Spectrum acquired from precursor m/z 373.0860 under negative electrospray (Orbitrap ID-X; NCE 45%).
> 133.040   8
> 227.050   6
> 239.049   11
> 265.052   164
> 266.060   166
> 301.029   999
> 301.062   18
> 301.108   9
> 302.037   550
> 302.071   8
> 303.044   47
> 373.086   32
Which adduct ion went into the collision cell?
[M-H]-
Q: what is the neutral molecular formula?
C18H16ClFN4O2
Rings/DBs:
12
Which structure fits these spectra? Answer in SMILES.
Nc1cc2c(Nc3ccc(F)c(Cl)c3)ncnc2cc1OC1CCOC1
